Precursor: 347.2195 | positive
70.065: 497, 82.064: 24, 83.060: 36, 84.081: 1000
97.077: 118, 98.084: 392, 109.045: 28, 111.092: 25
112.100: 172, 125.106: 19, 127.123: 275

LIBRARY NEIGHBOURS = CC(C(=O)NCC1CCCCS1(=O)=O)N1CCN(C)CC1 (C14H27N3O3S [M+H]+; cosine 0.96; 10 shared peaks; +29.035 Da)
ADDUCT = [M+H]+
NEUTRAL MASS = 346.2117
FORMULA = C17H26N6O2
SMILES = CCN1CCN(CC(=O)N2CCN(c3oc(C)nc3C#N)CC2)CC1
INSTRUMENT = Bruker timsTOF Pro 2
COLLISION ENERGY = 60 eV
CCS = 178.6
